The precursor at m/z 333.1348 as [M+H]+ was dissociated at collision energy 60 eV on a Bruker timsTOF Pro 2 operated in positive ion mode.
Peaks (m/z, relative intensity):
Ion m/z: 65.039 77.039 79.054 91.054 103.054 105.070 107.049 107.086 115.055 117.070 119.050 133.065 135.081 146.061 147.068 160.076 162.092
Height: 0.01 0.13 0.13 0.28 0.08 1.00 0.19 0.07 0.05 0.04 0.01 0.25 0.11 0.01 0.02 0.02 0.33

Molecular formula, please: C19H16N4O2. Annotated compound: 4-{5-[(2,3,4,5-tetrahydro-1,4-benzoxazepin-4-yl)methyl]-1,3,4-oxadiazol-2-yl}benzonitrile. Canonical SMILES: N#Cc1ccc(-c2nnc(CN3CCOc4ccccc4C3)o2)cc1.
